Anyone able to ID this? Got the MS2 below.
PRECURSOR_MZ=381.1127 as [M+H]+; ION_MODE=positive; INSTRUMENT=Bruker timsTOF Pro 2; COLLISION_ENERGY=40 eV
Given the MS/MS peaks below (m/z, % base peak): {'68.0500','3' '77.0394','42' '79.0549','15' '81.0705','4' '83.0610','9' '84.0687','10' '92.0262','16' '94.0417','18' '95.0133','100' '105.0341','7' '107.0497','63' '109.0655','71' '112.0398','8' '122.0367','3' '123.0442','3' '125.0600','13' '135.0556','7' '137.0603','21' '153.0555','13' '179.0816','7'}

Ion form [M+H]+; neutral M computed as 381.1127 - 1.0073 = 380.1054.
Within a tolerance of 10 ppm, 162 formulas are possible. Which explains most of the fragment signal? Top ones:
C18H16N6O2S -0.3 ppm, 100%
C12H15F3N6O5 -0.5 ppm, 100%
C19H22Cl2N2O2 -1.1 ppm, 100%
C10H20N8O4S2 +1.4 ppm, 100%
C17H20N2O6S +3.2 ppm, 100%
Fragments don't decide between C17H20N2O6S and C18H16N6O2S here. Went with C17H20N2O6S (+3.2 ppm, RDBE 9).
Interpretation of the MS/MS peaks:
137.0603 C8H9O2+, loss of C9H12N2O4S
109.0655 C7H9O+, loss of C10H12N2O5S
107.0497 C7H7O+, loss of C10H14N2O5S
95.0133 C5H3O2+, loss of C12H18N2O4S
94.0417 C6H6O+, loss of C11H15N2O5S
92.0262 C6H4O+, loss of C11H17N2O5S
77.0394 C6H5+, loss of C11H16N2O6S; phenyl
Assign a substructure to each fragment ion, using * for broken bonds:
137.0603 *c1cc(OC)ccc1OC
95.0133 *C(=O)c1ccco1
What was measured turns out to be COc1ccc(OC)cc1S(=O)(=O)N1CCN(C(=O)c2ccco2)CC1, i.e. C17H20N2O6S.
Exact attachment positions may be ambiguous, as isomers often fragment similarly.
